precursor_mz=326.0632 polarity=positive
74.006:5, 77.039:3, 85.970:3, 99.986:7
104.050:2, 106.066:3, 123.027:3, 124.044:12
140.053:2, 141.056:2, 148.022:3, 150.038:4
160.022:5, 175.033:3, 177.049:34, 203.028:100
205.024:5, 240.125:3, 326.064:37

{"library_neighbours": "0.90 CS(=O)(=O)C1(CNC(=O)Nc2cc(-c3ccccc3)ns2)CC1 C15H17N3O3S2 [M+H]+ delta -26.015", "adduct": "[M+H]+", "formula": "C13H15N3O3S2", "precursor_ion": "C13H16N3O3S2+", "fragments": "203.028 C10H7N2OS+, 177.049 C9H9N2S+, 124.044 C3H10NO2S+", "smiles": "CS(=O)(=O)CCNC(=O)Nc1cc(-c2ccccc2)ns1", "instrument": "Bruker timsTOF Pro 2", "collision_energy": "stepped 20/40/60 eV", "ccs": "173.9"}
